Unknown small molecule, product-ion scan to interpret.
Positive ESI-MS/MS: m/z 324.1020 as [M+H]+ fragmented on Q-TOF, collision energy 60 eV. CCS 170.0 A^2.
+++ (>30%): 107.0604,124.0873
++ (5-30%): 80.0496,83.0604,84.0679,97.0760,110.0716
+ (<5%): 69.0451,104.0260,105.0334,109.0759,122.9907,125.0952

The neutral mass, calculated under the [M+H]+ assumption, is 324.1020 - 1.0073 = 323.0947 Da.
65 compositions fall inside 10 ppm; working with C14H17N3O4S (+2.3 ppm; RDBE 8).
Sub-formulas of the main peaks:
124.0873 C6H10N3+, loss of C8H8O4S
110.0716 C5H8N3+, loss of C9H10O4S
107.0604 C6H7N2+, loss of C8H11NO4S
97.0760 C5H9N2+, loss of C9H9NO4S
80.0496 C5H6N+, loss of C9H12N2O4S
Substructure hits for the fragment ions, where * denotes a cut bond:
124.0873 *Nc1c(C)nn(C)c1C
107.0604 *c1c(C)nn(C)c1C
Formula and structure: C14H17N3O4S; COC(=O)c1cccc(S(=O)(=O)Nc2c(C)nn(C)c2C)c1
